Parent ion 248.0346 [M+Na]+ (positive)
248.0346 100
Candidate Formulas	C5H12ClN5OS (+1.2 ppm), C11H4FN5 (+1.4 ppm), C8H13F2NS2 (-1.6 ppm), C10H11NO3S (-2.6 ppm), C8H5F2N5O (-3.7 ppm); 6 CHNOPSFCl formulas within 5 ppm
Formula	C10H11NO3S
Instrument	Orbitrap ID-X
Collision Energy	20% (normalized)
